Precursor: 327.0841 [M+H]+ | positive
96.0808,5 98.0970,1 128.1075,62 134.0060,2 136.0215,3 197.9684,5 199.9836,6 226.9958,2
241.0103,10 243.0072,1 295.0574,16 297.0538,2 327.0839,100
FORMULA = C14H18N2O3S2
FRAGMENTS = 295.0574 C13H15N2O2S2+, 241.0103 C9H9N2O2S2+, 199.9836 C7H6NO2S2+, 128.1075 C7H14NO+, 96.0808 C6H10N+
SMILES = COCC1CCCN(S(=O)(=O)c2cnc3ccsc3c2)C1
INSTRUMENT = Bruker timsTOF Pro 2
COLLISION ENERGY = 20 eV
CCS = 174.0
